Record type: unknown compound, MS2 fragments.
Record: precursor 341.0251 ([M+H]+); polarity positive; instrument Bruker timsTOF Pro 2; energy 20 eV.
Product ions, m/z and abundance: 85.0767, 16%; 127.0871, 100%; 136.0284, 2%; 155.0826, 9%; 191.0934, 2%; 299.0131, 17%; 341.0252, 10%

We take [M+H]+, so the intact neutral weighs 341.0251 - 1.0073 = 340.0178 Da.
The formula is C12H13BrN4O3 (+2.1 ppm, RDBE 8).
Peak-by-peak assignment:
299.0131 C10H12BrN4O2+, loss of ketene (C2H2O)
127.0871 C6H11N2O+, loss of C6H3BrN2O2
85.0767 C4H9N2+, loss of C8H5BrN2O3
Substructure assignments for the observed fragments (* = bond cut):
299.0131 *N1CCC(N)(c2nc(-c3ccc(Br)o3)no2)C1
127.0871 *C1(N)CCN(C(C)=O)C1
85.0767 *N1CCC(*)(N)C1
Final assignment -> 1-{3-amino-3-[3-(5-bromofuran-2-yl)-1,2,4-oxadiazol-5-yl]pyrrolidin-1-yl}ethan-1-one, C12H13BrN4O3, CC(=O)N1CCC(N)(c2nc(-c3ccc(Br)o3)no2)C1
